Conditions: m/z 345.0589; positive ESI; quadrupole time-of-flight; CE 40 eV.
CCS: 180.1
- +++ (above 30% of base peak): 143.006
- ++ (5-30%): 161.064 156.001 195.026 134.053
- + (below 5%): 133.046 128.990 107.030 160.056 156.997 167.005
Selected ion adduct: [M+H]+. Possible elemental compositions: C16H7F3N4O2 (-1.4 ppm), C13H14ClFN4O2S (+1.8 ppm), C9H7F3N10S (-3.4 ppm), C10H9F5N4O4 (-8.1 ppm), C8H12ClF3N8S (-8.7 ppm); 126 CHNOPSFCl formulas within 10 ppm. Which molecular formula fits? C13H14ClFN4O2S. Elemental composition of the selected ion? C13H15ClFN4O2S+. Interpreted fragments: 143.006 C7H5ClF+. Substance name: N-({1-[(4-chloro-3-fluorophenyl)methyl]-1H-1,2,3-triazol-4-yl}methyl)cyclopropanesulfonamide. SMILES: O=S(=O)(NCc1cn(Cc2ccc(Cl)c(F)c2)nn1)C1CC1.
